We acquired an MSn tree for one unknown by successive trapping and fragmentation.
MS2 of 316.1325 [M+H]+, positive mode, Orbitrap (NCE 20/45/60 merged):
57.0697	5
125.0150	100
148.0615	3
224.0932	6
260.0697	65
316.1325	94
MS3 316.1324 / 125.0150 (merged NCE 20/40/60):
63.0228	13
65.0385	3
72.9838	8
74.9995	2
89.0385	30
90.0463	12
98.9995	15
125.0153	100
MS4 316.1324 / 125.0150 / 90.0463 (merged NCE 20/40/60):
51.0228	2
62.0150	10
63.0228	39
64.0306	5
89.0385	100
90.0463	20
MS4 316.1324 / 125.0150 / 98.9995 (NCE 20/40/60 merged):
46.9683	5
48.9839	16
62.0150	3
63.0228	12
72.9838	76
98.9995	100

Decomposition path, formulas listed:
C16H19ClN5+, minus C9H13N5 gives C7H6Cl+, minus Cl gives C7H6+
C16H19ClN5+, minus C9H13N5 gives C7H6Cl+, minus C2H2 gives C5H4Cl+
Question: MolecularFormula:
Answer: C16H18ClN5
Question: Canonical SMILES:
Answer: CCC(C)Nc1ncnc2c1cnn2Cc1ccc(Cl)cc1
